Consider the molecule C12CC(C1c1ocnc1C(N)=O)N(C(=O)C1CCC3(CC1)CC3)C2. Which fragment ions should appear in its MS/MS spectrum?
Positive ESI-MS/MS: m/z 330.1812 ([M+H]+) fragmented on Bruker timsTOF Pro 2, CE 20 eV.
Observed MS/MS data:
strong (>30%): 194.0930 330.1818
medium (5-30%): 109.1016 177.0666 151.0509
weak (<5%): 137.0715 176.0824
